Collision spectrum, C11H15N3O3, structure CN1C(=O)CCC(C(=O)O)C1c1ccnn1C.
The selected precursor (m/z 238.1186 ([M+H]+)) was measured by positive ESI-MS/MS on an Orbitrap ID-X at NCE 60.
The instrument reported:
m/e & abundance & annotation \\
58.0285 & 0.28 & C2H4NO+ \\
83.0601 & 0.74 & C4H7N2+ \\
84.0441 & 0.41 & C4H6NO+ \\
92.0492 & 0.38 & C6H6N+ \\
94.0649 & 0.30 & C6H8N+ \\
121.0759 & 0.42 & C7H9N2+ \\
133.0759 & 0.32 & C8H9N2+ \\
147.0552 & 1.00 & C8H7N2O+ \\
